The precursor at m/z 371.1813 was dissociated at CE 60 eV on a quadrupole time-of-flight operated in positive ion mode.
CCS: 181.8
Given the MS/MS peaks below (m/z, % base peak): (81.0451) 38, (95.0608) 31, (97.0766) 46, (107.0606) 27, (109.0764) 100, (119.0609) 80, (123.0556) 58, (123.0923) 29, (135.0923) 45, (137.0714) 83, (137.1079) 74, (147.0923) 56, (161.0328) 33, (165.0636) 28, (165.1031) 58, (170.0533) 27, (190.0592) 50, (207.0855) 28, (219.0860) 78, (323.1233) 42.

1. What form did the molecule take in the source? [M+H]+
2. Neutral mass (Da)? 370.1729
3. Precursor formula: C16H22F3N6O+
4. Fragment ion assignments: 137.0714 C7H9N2O+, 119.0609 C7H7N2+, 109.0764 C6H9N2+
5. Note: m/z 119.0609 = C7H7N2+
6. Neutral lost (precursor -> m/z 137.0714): C9H13F3N4
7. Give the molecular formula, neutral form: C16H21F3N6O
8. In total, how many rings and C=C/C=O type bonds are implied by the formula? 8
9. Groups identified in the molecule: aniline nitrogen, imidazole, pyrimidine, trifluoromethyl
10. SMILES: CCn1ccnc1C1OCCC1Nc1nc(N(C)C)cc(C(F)(F)F)n1
